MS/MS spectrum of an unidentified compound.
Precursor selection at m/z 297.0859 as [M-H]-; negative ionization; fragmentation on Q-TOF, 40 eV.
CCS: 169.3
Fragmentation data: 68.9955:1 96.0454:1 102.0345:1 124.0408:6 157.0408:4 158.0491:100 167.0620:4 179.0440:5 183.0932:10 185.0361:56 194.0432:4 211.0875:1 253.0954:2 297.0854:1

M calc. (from [M-H]-): 297.0859 + 1.0073 = 298.0932 Da
46 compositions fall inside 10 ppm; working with C14H13F3N2O2 (+0.9 ppm; RDBE 8).
Fragments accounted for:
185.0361 C10H5N2O2-, loss of C4H7F3
183.0932 C12H11N2-, loss of C2HF3O2
179.0440 C6H6F3N2O-, loss of C8H6O
167.0620 C11H7N2-, loss of C3H5F3O2
158.0491 C9H6N2O-, loss of C5H6F3O
157.0408 C9H5N2O-, loss of C5H7F3O
Fragment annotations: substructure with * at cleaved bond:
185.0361 *C(=O)Nc1nc(-c2ccccc2)co1
158.0491 *Nc1nc(-c2ccccc2)co1
157.0408 *Nc1nc(-c2ccccc2)co1
Best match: 3,3,3-trifluoro-2,2-dimethyl-N-(4-phenyl-1,3-oxazol-2-yl)propanamide (C14H13F3N2O2), SMILES CC(C)(C(=O)Nc1nc(-c2ccccc2)co1)C(F)(F)F
